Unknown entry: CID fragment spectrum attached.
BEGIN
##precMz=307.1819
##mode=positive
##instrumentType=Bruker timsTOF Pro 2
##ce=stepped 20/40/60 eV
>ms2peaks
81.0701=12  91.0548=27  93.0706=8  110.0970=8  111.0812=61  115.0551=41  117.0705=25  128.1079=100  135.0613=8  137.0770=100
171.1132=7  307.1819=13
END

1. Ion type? [M+H]+
2. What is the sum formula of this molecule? C17H23FN2O2
3. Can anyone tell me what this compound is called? 1-[(1R)-1-(4-fluoro-2-methylphenyl)ethyl]-3-{6-oxaspiro[2.5]octan-1-yl}urea
4. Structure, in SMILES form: Cc1cc(F)ccc1C(C)NC(=O)NC1CC12CCOCC2
